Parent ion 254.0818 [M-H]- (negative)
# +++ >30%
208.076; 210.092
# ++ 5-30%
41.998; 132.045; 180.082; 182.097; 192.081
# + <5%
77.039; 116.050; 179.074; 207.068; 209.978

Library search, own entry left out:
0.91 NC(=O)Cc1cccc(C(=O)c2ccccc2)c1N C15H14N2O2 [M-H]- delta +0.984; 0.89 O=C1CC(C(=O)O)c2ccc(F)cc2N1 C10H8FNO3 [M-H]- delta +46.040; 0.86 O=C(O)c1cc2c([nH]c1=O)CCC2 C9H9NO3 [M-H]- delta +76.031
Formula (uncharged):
C15H13NO3
What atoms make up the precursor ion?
C15H12NO3-
Losses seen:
CO2 (carbon dioxide) to 210.092, CH2O2 (formic acid (or H2O + CO)) to 208.076
Putative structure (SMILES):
C(=O)(c1ccccc1)c1cccc(CC(=O)O)c1N
Give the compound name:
Amfenac
Instrument:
Orbitrap ID-X, MSn scans merged into one pseudo-MS2
Collision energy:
stepped or merged NCE 15/20/40/60
